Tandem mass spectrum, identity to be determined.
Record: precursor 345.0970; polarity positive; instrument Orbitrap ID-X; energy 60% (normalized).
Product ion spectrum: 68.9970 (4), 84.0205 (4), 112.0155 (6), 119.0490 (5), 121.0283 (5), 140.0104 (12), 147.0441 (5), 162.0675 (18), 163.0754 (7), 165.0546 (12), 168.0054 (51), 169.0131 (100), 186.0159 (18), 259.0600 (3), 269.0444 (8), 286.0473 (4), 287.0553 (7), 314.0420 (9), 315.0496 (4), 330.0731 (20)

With [M+H]+ as the ion type, we get M = 345.0970 - 1.0073 = 344.0897.
A 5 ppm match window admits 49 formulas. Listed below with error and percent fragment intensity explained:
C14H12F4N4O2 +0.2 ppm, 90%
C18H16O7 +0.4 ppm, 100%
C16H18F2O4S +1.0 ppm, 100%
C13H17ClN4O5 +2.8 ppm, 91%
Coverage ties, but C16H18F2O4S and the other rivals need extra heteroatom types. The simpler C18H16O7 is right (+0.4 ppm; RDBE 11).
Reading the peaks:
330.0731 C17H14O7+, loss of a methyl radical (CH3)
314.0420 C16H10O7+, loss of C2H7
287.0553 C15H11O6+, loss of C3H6O
269.0444 C15H9O5+, loss of C3H8O2
165.0546 C9H9O3+, loss of C9H8O4
147.0441 C9H7O2+, loss of C9H10O5
121.0283 C7H5O2+, loss of C11H12O5
Taken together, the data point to Eupatilin (C18H16O7; COc1ccc(-c2cc(=O)c3c(O)c(OC)c(O)cc3o2)cc1OC).
Anyone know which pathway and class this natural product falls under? Shikimates and Phenylpropanoids / Flavonoids / Flavones
Common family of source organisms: Asteraceae
